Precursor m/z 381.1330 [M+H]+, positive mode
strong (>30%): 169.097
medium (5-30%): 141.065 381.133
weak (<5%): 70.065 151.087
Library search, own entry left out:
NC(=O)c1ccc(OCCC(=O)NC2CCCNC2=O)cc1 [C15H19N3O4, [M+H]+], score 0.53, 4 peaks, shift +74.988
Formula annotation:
C17H21ClN4O4
Neutral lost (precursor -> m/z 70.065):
C13H14ClN3O4
Groups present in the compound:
amide; methoxy; primary amine; benzene ring; pyrrolidine; aryl chloride
Can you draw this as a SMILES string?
COc1cc(-c2noc(CCC(=O)N3CCC(N)C3)n2)cc(Cl)c1OC
Instrument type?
Bruker timsTOF Pro 2
Collision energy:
20 eV
CCS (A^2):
193.7
